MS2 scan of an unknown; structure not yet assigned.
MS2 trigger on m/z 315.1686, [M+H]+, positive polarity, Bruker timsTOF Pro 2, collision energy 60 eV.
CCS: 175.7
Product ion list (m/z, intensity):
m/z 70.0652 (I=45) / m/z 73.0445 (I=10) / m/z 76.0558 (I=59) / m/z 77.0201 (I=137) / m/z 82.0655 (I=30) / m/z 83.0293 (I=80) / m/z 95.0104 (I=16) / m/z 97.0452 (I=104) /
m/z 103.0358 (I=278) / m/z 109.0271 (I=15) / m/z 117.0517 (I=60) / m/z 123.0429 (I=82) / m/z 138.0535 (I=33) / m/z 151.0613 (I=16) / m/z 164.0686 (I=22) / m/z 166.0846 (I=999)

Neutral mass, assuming [M+H]+: 315.1686 - 1.0073 = 314.1613 Da.
Only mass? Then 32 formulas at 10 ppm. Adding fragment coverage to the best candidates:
C11H19FN8O2 -0.6 ppm, 75%
C13H22F4N2O2 -1.3 ppm, 91%
C16H21F3N2O +2.3 ppm, 100%
C13H25F3N2OS -8.4 ppm, 91%
Looks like C16H21F3N2O is the answer: fragments fit, +2.3 ppm, RDBE 6.
Fragment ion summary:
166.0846 C7H11F3N+, loss of C9H11NO
123.0429 C5H6F3+, loss of C11H16N2O
103.0358 C5H5F2+, loss of C11H17FN2O
97.0452 C6H6F+, loss of C10H16F2N2O
77.0201 C3H3F2+, loss of C13H19FN2O
Rough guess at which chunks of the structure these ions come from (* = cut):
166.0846 *CN1CCCC(C(F)(F)F)C1
Result: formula C16H21F3N2O, SMILES Cc1cc(C)cc(NC(=O)CN2CCCC(C(F)(F)F)C2)c1
